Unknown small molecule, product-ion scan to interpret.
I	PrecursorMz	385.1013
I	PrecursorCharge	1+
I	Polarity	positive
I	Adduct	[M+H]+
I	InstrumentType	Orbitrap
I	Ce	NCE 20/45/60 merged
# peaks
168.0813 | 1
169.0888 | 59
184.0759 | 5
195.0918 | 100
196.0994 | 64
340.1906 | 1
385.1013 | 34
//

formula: C20H17FN2O3S
smiles: COc1ccc(F)cc1S(=O)(=O)N1CCc2cc(-c3ccncc3)ccc21
